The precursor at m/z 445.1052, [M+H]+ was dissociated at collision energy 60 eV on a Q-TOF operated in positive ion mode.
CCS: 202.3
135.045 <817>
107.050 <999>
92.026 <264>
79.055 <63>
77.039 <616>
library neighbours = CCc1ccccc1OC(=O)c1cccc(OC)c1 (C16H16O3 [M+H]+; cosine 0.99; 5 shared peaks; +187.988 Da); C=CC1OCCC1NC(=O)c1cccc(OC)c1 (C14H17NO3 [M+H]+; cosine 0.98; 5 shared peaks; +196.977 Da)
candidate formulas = C18H18ClN8O2P (+0.1 ppm), C19H19F3N2O5S (+2.8 ppm), C14H22FN2O11P (+7.7 ppm), C23H18F2O7 (-9.3 ppm); 342 CHNOPSFCl formulas within 10 ppm
formula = C19H19F3N2O5S
fragments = 107.050 C7H7O+, 92.026 C6H4O+, 77.039 C6H5+
diagnostic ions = 77.039 = phenyl
smiles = COc1cccc(C(=O)N2CCN(S(=O)(=O)c3ccc(OC(F)(F)F)cc3)CC2)c1
